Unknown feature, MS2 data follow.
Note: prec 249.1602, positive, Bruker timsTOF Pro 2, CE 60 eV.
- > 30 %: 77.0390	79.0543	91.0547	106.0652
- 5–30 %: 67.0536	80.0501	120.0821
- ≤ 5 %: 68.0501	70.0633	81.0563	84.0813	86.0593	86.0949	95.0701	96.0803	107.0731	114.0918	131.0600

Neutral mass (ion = [M+H]+): 249.1602 - 1.0073 = 248.1529 Da.
7 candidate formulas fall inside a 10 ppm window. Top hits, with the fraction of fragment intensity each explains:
C7H20N8S -1.0 ppm, 36%
C14H20N2O2 +1.8 ppm, 98%
C11H21FN2O3 -2.8 ppm, 8%
C7H17FN8O +8.0 ppm, 39%
With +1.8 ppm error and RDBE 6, C14H20N2O2 fits the fragments better than the alternatives.
Key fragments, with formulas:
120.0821 C8H10N+, loss of C6H11NO2
106.0652 C7H8N+, loss of C7H13NO2
91.0547 C7H7+, loss of C7H14N2O2; benzyl/tropylium
80.0501 C5H6N+, loss of C9H15NO2
79.0543 C6H7+, loss of C8H14N2O2
77.0390 C6H5+, loss of C8H16N2O2; phenyl
67.0536 C5H7+, loss of C9H14N2O2
Result: 2-amino-N-methyl-N-(oxan-4-yl)-2-phenylacetamide | C14H20N2O2 | CN(C(=O)C(N)c1ccccc1)C1CCOCC1
